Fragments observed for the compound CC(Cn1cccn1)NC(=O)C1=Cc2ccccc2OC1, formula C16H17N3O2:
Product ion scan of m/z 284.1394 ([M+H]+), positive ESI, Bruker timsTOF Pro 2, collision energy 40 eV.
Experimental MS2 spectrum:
• {77.0388, 32}
• {103.0546, 78}
• {115.0548, 744}
• {130.0654, 21}
• {131.0498, 571}
• {158.0608, 115}
• {159.0448, 999}
• {216.1023, 155}
CCS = 168.9
